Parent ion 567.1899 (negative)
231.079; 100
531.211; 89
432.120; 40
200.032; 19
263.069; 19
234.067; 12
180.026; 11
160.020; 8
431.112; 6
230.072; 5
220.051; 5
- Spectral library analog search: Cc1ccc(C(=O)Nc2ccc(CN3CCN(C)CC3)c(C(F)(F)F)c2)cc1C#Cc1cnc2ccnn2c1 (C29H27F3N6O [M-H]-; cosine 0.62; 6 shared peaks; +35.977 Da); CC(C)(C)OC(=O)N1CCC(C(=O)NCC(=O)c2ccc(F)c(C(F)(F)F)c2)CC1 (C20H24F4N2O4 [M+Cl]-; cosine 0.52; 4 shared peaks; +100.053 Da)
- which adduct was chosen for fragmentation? [M+Cl]-
- Neutral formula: C29H27F3N6O
- Looking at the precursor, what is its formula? C29H27ClF3N6O-
- Which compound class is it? Anilides
- Name: Ponatinib
- Enter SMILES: Cc1ccc(C(=O)Nc2ccc(CN3CCN(C)CC3)c(C(F)(F)F)c2)cc1C#Cc1cnc2cccnn12
- Instrument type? Orbitrap ID-X
- CE: merged NCE 15/20/60
